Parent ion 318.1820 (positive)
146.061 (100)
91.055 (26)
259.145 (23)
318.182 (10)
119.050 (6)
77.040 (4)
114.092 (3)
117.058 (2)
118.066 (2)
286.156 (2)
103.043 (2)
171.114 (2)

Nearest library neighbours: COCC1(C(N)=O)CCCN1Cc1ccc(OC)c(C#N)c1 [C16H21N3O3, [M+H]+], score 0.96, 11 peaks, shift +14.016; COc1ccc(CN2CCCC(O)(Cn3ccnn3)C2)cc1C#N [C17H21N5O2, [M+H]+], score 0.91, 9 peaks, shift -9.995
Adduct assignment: [M+H]+
Identify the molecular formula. C17H23N3O3
How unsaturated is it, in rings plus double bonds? 8
Groups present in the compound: amide, methoxy, tertiary amine, nitrile, benzene ring, pyrrolidine
Predicted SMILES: CNC(=O)C1(COC)CCCN1Cc1ccc(OC)c(C#N)c1
MS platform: Bruker timsTOF Pro 2
Energy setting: 20/40/60 eV combined
Collision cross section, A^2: 182.0
